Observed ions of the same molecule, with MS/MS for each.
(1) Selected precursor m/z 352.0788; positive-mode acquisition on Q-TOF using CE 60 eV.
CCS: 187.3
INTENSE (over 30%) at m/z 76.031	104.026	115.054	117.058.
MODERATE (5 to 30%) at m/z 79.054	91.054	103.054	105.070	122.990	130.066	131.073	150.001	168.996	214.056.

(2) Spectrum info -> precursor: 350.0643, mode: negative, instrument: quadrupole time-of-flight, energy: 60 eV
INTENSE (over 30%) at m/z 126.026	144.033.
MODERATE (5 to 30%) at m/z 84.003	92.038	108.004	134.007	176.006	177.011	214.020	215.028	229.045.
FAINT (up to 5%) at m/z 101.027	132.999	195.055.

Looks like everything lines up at 351.0715 from 352.0788 as [M+H]+; 351.0716 from 350.0643 as [M-H]- neutral.
{"formula": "C15H17N3O3S2", "fragments": "from the [M-H]- precursor, 215.028 C11H7N2OS-; 214.020 C11H6N2OS-; 177.011 C8H5N2OS-; 176.006 C8H4N2OS-; 126.026 C5H6N2S-", "smiles": "Cc1nc(NC(=O)c2cccc(S(=O)(=O)NC3CC3)c2)sc1C"}
